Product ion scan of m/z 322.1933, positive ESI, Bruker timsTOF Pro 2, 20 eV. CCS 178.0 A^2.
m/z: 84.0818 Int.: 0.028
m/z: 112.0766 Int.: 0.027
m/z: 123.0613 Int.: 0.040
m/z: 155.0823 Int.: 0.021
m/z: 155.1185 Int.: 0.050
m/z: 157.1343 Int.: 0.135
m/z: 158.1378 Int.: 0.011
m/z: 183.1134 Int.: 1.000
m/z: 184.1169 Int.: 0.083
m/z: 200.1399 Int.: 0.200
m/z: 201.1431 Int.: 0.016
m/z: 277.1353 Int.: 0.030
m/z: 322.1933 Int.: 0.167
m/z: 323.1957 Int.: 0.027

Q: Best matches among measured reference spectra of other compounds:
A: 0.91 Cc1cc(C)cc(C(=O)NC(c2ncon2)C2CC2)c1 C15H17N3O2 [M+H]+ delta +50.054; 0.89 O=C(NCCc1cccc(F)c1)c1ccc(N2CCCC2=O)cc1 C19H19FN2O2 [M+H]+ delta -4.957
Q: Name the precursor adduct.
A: [M+H]+
Q: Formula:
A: C17H24FN3O2
Q: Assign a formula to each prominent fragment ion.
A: 200.1399 C9H18N3O2+, 183.1134 C9H15N2O2+, 157.1343 C8H17N2O+, 155.1185 C8H15N2O+, 123.0613 C8H8F+
Q: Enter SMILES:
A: c1ccc(F)cc1C(C)NC(=O)N1CCCC(C(=O)NCC)C1
